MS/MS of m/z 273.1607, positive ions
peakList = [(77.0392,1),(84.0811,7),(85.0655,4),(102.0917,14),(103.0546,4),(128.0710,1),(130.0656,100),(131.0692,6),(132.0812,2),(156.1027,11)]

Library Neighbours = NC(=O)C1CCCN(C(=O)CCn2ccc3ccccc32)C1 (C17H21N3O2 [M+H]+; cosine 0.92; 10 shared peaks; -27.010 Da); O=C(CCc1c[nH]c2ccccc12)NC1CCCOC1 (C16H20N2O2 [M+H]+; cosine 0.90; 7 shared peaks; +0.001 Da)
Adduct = [M+H]+
Candidate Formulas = C11H23F3N2S (+0.1 ppm), C13H21FN2O3 (-0.7 ppm), C16H20N2O2 (+3.5 ppm); 15 CHNOPSFCl formulas within 10 ppm
Formula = C16H20N2O2
Smiles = O=C(CCn1ccc2ccccc21)N1CCCC1CO
Instrument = Bruker timsTOF Pro 2
Collision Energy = 40 eV
